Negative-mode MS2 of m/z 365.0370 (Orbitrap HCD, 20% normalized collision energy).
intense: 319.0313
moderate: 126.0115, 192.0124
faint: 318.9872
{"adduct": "[M+HCOO]-", "formula": "C15H13ClN2O2S", "precursor_ion": "C16H14ClN2O4S-", "fragments": "319.0313 C15H12ClN2O2S-; 192.0124 C9H6NO2S-; 126.0115 C6H5ClN-", "groups": "aniline nitrogen, benzene ring, aryl chloride", "smiles": "S=C(NCc1ccc2c(c1)OCO2)Nc1ccc(Cl)cc1"}
